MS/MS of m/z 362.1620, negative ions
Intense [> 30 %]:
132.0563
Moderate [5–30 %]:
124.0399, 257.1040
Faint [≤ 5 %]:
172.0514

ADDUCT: [M-H]-
FORMULA: C20H21N5O2
NAME: 2-(cyclopropylformamido)-N-{1-[2-(pyridin-2-yl)ethyl]-1H-1,3-benzodiazol-2-yl}acetamide
SMILES: C(Cc1ccccn1)n1c(NC(=O)CNC(=O)C2CC2)nc2ccccc21
INSTRUMENT: Bruker timsTOF Pro 2
COLLISION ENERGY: 40 eV
CCS: 194.3
